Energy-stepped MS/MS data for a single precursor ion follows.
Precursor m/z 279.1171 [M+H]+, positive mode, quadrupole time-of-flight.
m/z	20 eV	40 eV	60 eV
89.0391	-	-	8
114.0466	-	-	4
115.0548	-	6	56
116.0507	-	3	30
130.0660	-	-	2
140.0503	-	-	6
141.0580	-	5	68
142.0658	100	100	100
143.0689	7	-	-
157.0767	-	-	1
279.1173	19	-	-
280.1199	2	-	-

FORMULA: C14H18N2O2S
SMILES: CCCS(=O)(=O)N(C)Cc1cccc2cccnc12
